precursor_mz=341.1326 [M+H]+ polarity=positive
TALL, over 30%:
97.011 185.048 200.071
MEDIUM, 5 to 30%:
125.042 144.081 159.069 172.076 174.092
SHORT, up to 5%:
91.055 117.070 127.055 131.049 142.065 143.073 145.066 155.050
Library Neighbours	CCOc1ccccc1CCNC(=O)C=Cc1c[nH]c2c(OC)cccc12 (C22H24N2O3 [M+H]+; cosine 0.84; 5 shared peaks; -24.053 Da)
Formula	C19H20N2O2S
Smiles	COc1ccccc1-c1c[nH]cc1C(=O)NC(C)Cc1ccsc1
Instrument	Bruker timsTOF Pro 2
Collision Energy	40 eV
Ccs	180.3
